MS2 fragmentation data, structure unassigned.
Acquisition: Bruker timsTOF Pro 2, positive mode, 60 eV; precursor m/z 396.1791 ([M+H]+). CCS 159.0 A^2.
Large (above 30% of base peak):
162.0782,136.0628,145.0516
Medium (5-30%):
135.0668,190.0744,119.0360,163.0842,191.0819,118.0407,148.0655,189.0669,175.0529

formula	C19H21N7O3
smiles	COc1cc(NC(=O)C(C)n2cnc3c(N)ncnc32)ccc1N1CCCC1=O
